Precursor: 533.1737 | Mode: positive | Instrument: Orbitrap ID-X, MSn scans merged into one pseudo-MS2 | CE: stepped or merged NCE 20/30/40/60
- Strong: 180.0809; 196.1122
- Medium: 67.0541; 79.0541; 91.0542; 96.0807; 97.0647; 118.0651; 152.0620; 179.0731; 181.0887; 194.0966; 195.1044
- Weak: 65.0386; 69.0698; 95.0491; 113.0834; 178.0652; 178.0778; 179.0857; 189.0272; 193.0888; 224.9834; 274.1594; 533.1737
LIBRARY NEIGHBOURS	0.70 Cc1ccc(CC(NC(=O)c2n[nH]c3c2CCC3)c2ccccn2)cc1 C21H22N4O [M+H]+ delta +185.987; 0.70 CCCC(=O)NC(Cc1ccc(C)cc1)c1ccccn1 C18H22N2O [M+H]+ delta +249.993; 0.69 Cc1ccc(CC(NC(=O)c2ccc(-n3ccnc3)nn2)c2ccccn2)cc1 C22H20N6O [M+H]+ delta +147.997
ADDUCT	[M+H]+
CANDIDATE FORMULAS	C22H39ClFO5PS2 (+2.8 ppm), C27H27F3N2O4S (+3.9 ppm), C17H37ClF3N4O3PS2 (-4.0 ppm); 276 CHNOPSFCl formulas within 5 ppm
FORMULA	C27H27F3N2O4S
RDBE	14
GROUPS	alcohol; aniline nitrogen; sulfonamide; benzene ring; trifluoromethyl
NAME	SMAP-2
SMILES	O=S(=O)(NC1CCCC(N2c3ccccc3CCc3ccccc32)C1O)c1ccc(OC(F)(F)F)cc1
